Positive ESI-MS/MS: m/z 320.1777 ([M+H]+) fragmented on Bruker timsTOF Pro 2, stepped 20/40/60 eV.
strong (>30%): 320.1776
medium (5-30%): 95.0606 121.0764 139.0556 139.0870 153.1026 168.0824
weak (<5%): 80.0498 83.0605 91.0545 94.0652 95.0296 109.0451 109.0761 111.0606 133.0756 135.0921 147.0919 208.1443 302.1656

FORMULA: C17H22FN3O2
SMILES: Cn1cc(C2CN(CCOc3ccccc3F)CC2CO)cn1
